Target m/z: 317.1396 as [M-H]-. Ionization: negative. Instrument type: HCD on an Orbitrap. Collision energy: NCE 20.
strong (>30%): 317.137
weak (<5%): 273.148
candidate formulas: C18H22O5 (+0.5 ppm), C9H24F2N6S2 (-1.0 ppm), C13H22F4O4 (+4.6 ppm); 21 CHNOPSFCl formulas within 5 ppm
formula: C18H22O5
np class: Polyketides; Macrolides; Zearalenones
smiles: CC1CCCC(=O)CCCC=Cc2cc(O)cc(O)c2C(=O)O1
name: (S,E)-Zearalenone
